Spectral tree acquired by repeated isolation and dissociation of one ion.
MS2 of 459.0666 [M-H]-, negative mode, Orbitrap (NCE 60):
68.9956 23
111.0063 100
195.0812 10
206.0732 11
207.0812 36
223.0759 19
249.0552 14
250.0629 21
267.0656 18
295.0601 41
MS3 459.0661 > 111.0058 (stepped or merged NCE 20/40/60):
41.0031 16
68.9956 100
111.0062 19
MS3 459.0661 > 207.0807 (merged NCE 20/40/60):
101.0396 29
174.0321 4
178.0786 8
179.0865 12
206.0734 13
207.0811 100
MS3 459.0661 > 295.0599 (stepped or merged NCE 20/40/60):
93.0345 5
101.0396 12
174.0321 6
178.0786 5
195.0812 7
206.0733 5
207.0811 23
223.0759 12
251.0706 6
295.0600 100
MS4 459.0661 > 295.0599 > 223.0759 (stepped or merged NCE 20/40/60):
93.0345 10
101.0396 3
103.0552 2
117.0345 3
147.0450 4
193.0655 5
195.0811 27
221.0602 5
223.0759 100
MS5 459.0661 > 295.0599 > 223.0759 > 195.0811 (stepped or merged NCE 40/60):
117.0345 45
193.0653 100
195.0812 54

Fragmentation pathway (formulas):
C21H13F6O5- -(C18H11F3O4)-> C3H2F3O-
Q: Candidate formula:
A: C21H14F6O5
Q: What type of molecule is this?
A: Phenylpropanoids and polyketides > Coumarins and derivatives > Hydroxycoumarins
Q: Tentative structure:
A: CC(OC(=O)c1ccc(Cc2c(O)c3ccccc3oc2=O)cc1)(C(F)(F)F)C(F)(F)F
Q: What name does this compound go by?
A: Tecarfarin
